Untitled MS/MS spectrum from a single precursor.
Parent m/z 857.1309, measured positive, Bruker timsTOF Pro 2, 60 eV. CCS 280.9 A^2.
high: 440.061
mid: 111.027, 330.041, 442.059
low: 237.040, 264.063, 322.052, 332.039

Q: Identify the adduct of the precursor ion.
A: [2M+Na]+
Q: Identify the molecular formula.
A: C20H19NO5S2
Q: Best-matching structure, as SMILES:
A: Cc1ccsc1CN(C(=O)c1cc2ccccc2oc1=O)C1CCS(=O)(=O)C1
